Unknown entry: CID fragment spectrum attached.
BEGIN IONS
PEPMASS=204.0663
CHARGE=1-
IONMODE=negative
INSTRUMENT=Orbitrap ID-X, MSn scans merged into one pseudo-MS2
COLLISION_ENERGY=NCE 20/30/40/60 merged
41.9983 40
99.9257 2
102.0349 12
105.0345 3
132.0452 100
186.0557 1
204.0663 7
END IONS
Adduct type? [M-H]-. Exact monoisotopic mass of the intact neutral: 205.0739. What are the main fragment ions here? 132.0452 C8H6NO-, 102.0349 C7H4N-, 41.9983 CNO-. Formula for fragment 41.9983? CNO-. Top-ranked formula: C11H11NO3. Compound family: Organoheterocyclic compounds > Isoindoles and derivatives. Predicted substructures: carboxylic acid, lactam, benzene ring. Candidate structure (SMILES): O=C(O)CCN1Cc2ccccc2C1=O.
